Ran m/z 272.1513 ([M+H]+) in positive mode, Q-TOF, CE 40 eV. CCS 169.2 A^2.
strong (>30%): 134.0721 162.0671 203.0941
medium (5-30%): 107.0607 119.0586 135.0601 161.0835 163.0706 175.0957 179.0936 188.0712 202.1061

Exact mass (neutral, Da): 271.1433
Which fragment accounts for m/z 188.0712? C9H8N4O+
Neutral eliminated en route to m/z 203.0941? C4H7N
What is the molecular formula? C14H17N5O
Substructures: amide; imidazole; pyrazole; alkyne
In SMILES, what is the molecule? CC#CCNC(=O)c1c(C)nn(C)c1-n1ccnc1C
